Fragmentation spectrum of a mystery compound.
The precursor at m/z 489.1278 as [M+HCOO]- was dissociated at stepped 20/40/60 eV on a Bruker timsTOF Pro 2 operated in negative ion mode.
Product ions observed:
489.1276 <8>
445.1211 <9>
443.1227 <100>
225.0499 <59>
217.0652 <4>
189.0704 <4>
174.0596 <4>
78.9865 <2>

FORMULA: C21H24N4O3S2
RDBE: 12
SMILES: c1(C(=O)NCC2CCN(S(C)(=O)=O)CC2)cn(-c2ccccc2)nc1-c1cccs1
